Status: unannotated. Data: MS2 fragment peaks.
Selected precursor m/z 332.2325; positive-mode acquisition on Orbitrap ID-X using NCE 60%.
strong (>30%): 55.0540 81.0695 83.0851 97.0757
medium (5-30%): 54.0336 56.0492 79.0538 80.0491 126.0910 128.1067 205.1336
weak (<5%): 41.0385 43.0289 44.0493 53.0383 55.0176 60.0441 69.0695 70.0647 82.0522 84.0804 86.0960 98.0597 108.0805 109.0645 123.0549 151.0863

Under [M+H]+, neutral M equals 332.2325 - 1.0073 = 331.2252 Da.
Tolerance 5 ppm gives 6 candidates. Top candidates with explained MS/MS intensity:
C14H30ClN7 +0.3 ppm, 96%
C9H27F2N9O2 -1.1 ppm, 2%
C19H29N3O2 -2.3 ppm, 99%
C12H26FN9O +2.4 ppm, 99%
C12H29N9S -4.3 ppm, 94%
Tie-break: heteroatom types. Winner C19H29N3O2 (-2.3 ppm, RDBE 7); runner-up C12H26FN9O needs more element kinds.
Candidate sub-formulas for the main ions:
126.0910 C7H12NO+, loss of C12H18N2O
97.0757 C5H9N2+, loss of C14H21NO2
83.0851 C6H11+, loss of C13H19N3O2
81.0695 C6H9+, loss of C13H21N3O2
80.0491 C5H6N+, loss of C14H24N2O2
79.0538 C6H7+, loss of C13H23N3O2
56.0492 C3H6N+, loss of C16H24N2O2
55.0540 C4H7+, loss of C15H23N3O2
54.0336 C3H4N+, loss of C16H26N2O2
Fragment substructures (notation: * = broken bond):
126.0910 *NC(=O)CC1CCCC1
83.0851 *CC1CCCC1
81.0695 *CC1CCCC1
79.0538 *C1CCC(*)CC1
Verdict: C1CC(c2nc(CC3CC3)no2)CCC1NC(=O)CC1CCCC1 (formula C19H29N3O2).
